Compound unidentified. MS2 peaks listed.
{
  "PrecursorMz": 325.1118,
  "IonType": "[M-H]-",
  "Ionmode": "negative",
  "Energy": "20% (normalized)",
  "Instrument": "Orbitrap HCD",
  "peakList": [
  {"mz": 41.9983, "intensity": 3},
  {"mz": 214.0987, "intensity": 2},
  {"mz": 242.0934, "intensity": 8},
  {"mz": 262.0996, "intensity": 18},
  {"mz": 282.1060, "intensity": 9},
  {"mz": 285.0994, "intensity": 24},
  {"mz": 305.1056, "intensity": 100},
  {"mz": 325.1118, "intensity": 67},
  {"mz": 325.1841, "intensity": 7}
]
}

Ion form [M-H]-; neutral M computed as 325.1118 + 1.0073 = 326.1191.
Within 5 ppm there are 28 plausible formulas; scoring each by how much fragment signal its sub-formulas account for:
C14H16F2N4O3 +0.1 ppm, 86%
C12H18F4N4S +0.8 ppm, 75%
C14H24F2O2S2 +1.5 ppm, 75%
C11H20ClF5N2O +2.0 ppm, 84%
Looks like C14H16F2N4O3 is the answer: fragments fit, +0.1 ppm, RDBE 8.
Annotated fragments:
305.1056 C14H14FN4O3-, loss of hydrogen fluoride (FH)
285.0994 C14H13N4O3-, loss of F2H2
282.1060 C13H14F2N3O2-, loss of isocyanic acid (CHNO)
262.0996 C13H13FN3O2-, loss of CH2FNO
242.0934 C13H12N3O2-, loss of CH3F2NO
41.9983 CNO-, loss of C13H15F2N3O2; cyanate
Formula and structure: C14H16F2N4O3; NC(CC(F)F)C(=O)Nc1ccc(C2CC(=O)NC(=O)N2)cc1
